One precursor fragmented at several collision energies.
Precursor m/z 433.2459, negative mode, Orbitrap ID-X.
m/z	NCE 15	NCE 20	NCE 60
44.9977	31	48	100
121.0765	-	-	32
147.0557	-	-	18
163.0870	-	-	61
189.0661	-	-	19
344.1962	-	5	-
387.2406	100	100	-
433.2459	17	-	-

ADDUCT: [M+HCOO]-
FRAGMENTS: 387.2406 C21H31N4O3-, 189.0661 C10H9N2O2-, 163.0870 C9H11N2O-, 147.0557 C8H7N2O-, 121.0765 C7H9N2-
FORMULA: C21H32N4O3
SMILES: C1COCCN1C1(CNC(=O)NCc2cccc(NC(C)=O)c2)CCCCC1
